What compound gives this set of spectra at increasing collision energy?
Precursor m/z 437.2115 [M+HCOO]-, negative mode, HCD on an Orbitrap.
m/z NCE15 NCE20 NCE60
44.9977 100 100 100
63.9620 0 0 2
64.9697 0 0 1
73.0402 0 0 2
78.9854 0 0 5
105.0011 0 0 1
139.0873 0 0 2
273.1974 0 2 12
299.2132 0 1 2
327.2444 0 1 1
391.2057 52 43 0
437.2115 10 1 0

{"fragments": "391.2057 C21H31N2O3S-; 273.1974 C17H25N2O-", "formula": "C21H32N2O3S", "smiles": "CC(C)(C)c1ccc(C2(NC(=O)CN3CCS(=O)(=O)CC3)CCCC2)cc1"}
